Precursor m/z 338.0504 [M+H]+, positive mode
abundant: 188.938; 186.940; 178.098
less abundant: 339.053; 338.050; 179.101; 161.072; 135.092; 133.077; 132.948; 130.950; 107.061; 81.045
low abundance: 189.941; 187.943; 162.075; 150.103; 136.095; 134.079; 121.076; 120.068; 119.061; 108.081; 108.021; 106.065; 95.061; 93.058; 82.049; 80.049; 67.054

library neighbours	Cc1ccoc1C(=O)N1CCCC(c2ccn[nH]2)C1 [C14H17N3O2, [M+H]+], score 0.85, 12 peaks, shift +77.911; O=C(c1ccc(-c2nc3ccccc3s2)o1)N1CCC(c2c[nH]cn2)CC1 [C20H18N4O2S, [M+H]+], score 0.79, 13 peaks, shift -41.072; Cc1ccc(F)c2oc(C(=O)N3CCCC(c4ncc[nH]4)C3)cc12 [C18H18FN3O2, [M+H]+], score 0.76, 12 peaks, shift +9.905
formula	C14H16BrN3O2
precursor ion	C14H17BrN3O2+
name	1-(5-bromo-3-methylfuran-2-carbonyl)-3-(1H-pyrazol-5-yl)piperidine
smiles	C1CC(c2ccn[nH]2)CN(C(=O)c2oc(Br)cc2C)C1
instrument	Bruker timsTOF Pro 2
collision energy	stepped 20/40/60 eV
ccs	166.2
